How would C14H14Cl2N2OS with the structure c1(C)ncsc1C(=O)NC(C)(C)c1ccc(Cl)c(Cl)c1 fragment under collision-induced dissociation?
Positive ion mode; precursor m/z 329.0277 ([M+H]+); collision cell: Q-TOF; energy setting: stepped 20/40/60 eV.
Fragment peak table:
mass/charge Intensity   label
===================================
73.0109     16
100.0219    64          C4H6NS+
126.0014    11          C5H4NOS+
143.0281    100         C5H7N2OS+
158.9768    3
329.0282    31          C14H15Cl2N2OS+
